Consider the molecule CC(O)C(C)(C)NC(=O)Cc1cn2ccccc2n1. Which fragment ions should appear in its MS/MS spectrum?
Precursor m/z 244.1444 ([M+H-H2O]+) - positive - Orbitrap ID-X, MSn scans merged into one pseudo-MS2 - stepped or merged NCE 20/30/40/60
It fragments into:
69.070 10 C5H9+
78.034 10 C5H4N+
87.080 10 C5H11O+
96.044 15 C5H6NO+
105.045 49
131.060 90 C8H7N2+
158.071 100 C9H8N3+
244.145 52 C14H18N3O+
